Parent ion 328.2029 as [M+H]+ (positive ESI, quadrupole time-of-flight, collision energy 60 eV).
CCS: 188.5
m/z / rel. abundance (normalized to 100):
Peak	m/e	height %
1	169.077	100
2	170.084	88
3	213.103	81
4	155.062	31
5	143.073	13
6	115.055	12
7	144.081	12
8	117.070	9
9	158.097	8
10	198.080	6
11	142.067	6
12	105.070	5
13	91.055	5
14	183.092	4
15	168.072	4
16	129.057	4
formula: C19H25N3O2
smiles: CC1(O)CCN(C(=O)c2cc(C)n(-c3cc(C)cc(C)c3)n2)CC1
